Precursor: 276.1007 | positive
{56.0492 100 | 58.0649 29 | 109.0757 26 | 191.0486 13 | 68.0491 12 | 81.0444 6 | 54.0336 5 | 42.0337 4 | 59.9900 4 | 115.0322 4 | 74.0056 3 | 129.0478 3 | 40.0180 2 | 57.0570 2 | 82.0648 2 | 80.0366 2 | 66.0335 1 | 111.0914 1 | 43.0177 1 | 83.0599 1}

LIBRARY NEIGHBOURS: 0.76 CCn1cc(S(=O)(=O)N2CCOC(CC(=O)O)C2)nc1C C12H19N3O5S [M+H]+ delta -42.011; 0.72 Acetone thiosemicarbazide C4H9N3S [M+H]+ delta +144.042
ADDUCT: [M+H]+
FORMULA: C10H17N3O4S
FRAGMENTS: 109.0757 C6H9N2+, 81.0444 C4H5N2+, 68.0491 C4H6N+, 58.0649 C3H8N+, 56.0492 C3H6N+
GROUPS: carboxylic acid, sulfonamide, imidazole
SMILES: Cc1nc(S(=O)(=O)N(C)C(C)C(=O)O)cn1CC
INSTRUMENT: Orbitrap ID-X
COLLISION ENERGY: NCE 60
